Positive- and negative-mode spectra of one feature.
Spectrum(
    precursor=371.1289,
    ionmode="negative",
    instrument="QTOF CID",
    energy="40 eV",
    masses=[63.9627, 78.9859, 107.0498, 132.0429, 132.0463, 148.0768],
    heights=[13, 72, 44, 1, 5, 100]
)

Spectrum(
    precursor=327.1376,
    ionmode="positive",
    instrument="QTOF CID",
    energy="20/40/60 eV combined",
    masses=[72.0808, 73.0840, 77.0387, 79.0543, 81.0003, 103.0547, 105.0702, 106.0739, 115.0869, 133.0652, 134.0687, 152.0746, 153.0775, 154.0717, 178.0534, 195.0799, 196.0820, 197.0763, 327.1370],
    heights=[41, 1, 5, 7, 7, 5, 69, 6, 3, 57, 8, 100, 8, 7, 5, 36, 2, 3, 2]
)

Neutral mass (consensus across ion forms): 326.1307 from 371.1289 as [M+HCOO]-; 326.1303 from 327.1376 as [M+H]+
1. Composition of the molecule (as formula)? C15H22N2O4S
2. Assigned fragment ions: from the [M+HCOO]- precursor, 148.0768 C9H10NO-, 132.0463 C8H6NO-, 107.0498 C7H7O-, 78.9859 CH3O2S-, 63.9627 O2S-
3. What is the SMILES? Cc1ccc2c(c1)C(NC(=O)NCC(C)(C)S(C)(=O)=O)CO2
